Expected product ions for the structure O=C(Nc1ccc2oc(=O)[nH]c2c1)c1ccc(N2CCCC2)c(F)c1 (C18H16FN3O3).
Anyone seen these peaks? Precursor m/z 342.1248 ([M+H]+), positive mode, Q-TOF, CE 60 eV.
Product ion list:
strong (>30%): 123.048 164.087 122.041 192.082 150.036
medium (5-30%): 109.045 116.050 95.030 136.056 110.042 76.031 149.035 135.048 164.051 138.036 144.081 102.034
weak (<5%): 149.064 162.072 137.063
